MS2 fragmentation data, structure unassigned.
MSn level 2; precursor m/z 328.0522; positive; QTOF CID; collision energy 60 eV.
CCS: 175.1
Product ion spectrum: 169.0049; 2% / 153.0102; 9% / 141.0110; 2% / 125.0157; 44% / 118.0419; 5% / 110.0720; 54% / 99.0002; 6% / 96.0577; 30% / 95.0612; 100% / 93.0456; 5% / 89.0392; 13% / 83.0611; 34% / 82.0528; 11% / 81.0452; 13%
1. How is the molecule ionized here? [M+H]+
2. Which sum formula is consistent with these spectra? C13H14ClN3O3S
3. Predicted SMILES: Cn1nccc1CNS(=O)(=O)c1cc(Cl)cc2c1OCC2
